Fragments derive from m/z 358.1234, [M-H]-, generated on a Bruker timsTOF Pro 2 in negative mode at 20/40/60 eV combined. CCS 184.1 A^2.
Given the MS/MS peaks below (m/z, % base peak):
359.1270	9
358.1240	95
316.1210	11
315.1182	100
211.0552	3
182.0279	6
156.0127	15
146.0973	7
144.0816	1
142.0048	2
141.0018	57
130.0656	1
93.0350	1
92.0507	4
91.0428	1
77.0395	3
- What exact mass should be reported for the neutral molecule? 359.1304
- Neutral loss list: CHNO (isocyanic acid) to 315.1182
- Which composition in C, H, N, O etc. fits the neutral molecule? C18H21N3O3S
- Unsaturation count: 10
- Annotated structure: c1cccc2c1C(C(N)=O)N(CCNS(=O)(=O)c1ccccc1)CC2
